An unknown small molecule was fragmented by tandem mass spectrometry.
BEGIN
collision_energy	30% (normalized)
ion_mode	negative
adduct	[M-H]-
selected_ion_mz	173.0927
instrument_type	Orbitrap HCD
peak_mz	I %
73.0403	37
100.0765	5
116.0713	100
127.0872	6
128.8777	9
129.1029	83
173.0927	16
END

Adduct [M-H]- -> M = 173.0927 + 1.0073 = 174.1000 Da
Only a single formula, C7H14N2O3, lies within 5 ppm of the measured mass (-2.7 ppm, RDBE 2).
Interpreting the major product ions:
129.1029 C6H13N2O-, loss of carbon dioxide (CO2)
127.0872 C6H11N2O-, loss of formic acid (or H2O + CO) (CH2O2)
116.0713 C5H10NO2-, loss of C2H3NO
100.0765 C5H10NO-, loss of C2H3NO2
73.0403 C2H5N2O-, loss of C5H8O2
Assigned: Glycyl-L-valine / C7H14N2O3 / CC(C)C(NC(=O)CN)C(=O)O
Class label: Amino acids, peptides, and analogues
